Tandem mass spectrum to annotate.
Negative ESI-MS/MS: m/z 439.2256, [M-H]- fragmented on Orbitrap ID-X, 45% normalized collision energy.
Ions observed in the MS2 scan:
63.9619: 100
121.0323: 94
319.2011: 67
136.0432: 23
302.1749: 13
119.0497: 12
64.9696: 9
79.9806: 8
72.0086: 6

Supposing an [M-H]- ion, M works out to 439.2256 + 1.0073 = 440.2329 Da.
Accurate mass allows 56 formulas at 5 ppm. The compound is C22H36N2O5S (-3.7 ppm, 6 rings plus double bonds).
Working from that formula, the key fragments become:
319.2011 C18H27N2O3-, loss of C4H8O2S
302.1749 C18H24NO3-, loss of C4H11NO2S
136.0432 C4H10NO2S-, loss of C18H25NO3
121.0323 C4H9O2S-, loss of C18H26N2O3
119.0497 C8H7O-, loss of C14H28N2O4S
79.9806 H2NO2S-, loss of C22H33NO3
72.0086 C2H2NO2-, loss of C20H33NO3S
64.9696 HO2S-, loss of C22H34N2O3
63.9619 O2S-, loss of C22H35N2O3
Fragment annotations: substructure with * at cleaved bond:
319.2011 *NC(Cc1ccc(OCCCCC2CCNCC2)cc1)C(=O)O
302.1749 *C(Cc1ccc(OCCCCC2CCNCC2)cc1)C(=O)O
136.0432 *NS(=O)(=O)CCCC
121.0323 *S(=O)(=O)CCCC
The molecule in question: tirofiban (C22H36N2O5S), SMILES CCCCS(=O)(=O)NC(Cc1ccc(OCCCCC2CCNCC2)cc1)C(=O)O.
Molecule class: Organic acids and derivatives > Carboxylic acids and derivatives > Amino acids, peptides, and analogues
